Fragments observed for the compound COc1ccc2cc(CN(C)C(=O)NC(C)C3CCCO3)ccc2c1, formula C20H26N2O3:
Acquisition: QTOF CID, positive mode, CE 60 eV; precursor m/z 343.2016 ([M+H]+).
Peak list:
(115.054,3)  (127.054,3)  (128.063,83)  (141.071,6)  (156.057,20)  (171.081,100)
